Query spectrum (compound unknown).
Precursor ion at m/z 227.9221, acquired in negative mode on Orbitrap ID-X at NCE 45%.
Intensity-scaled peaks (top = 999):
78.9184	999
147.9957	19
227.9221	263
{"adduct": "[M-H]-", "formula": "C8H5BrClN", "groups": "benzene ring; indole; aryl chloride; aryl bromide", "name": "6-bromo-3-chloro-1H-indole", "smiles": "Clc1c[nH]c2cc(Br)ccc12"}
